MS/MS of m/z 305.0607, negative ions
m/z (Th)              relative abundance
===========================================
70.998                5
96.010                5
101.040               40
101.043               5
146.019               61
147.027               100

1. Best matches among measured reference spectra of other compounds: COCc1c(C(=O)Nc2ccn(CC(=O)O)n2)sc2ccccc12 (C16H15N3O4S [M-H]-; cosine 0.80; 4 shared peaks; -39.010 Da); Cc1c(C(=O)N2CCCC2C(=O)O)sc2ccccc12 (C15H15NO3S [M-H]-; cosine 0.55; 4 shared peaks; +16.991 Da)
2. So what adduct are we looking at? [M-H]-
3. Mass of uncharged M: 306.0674
4. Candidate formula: C14H14N2O4S
5. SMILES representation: Cc1c(C(=O)NC(CC(N)=O)C(=O)O)sc2ccccc12
6. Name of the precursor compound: 3-carbamoyl-2-[(3-methyl-1-benzothiophen-2-yl)formamido]propanoic acid
7. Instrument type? Bruker timsTOF Pro 2
8. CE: 60 eV
9. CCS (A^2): 172.8
